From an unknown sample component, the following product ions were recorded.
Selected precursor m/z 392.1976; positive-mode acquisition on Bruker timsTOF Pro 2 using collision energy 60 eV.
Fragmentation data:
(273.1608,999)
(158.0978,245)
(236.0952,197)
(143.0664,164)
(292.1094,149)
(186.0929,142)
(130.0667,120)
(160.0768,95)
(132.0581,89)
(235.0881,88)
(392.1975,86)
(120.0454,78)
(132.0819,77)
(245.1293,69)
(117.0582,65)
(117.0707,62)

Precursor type [M+H]+; M(neutral) = 392.1976 - 1.0073 = 391.1903 Da.
Note: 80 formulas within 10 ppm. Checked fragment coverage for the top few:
C16H25N9OS +0.1 ppm, 89%
C23H25N3O3 +1.9 ppm, 94%
C13H23F2N9O3 +2.9 ppm, 87%
C19H29F3NO2P +3.9 ppm, 88%
Top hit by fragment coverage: C23H25N3O3 [+1.9 ppm, RDBE 13]
Annotated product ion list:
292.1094 C17H14N3O2+, loss of C6H12O
236.0952 C15H12N2O+, loss of C8H14NO2
235.0881 C15H11N2O+, loss of C8H15NO2
186.0929 C12H12NO+, loss of C11H14N2O2
160.0768 C10H10NO+, loss of C13H16N2O2
158.0978 C11H12N+, loss of C12H14N2O3
130.0667 C9H8N+, loss of C14H18N2O3
The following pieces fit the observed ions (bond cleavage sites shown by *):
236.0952 *c1ccc(-n2c(C)nc3ccccc3c2=O)cc1
235.0881 *c1ccc(-n2c(C)nc3ccccc3c2=O)cc1
186.0929 *c1ccc(C(=O)N2CCC(*)CC2)cc1
Everything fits CCOC1CCN(C(=O)c2ccc(-n3c(C)nc4ccccc4c3=O)cc2)CC1, a C23H25N3O3 molecule.
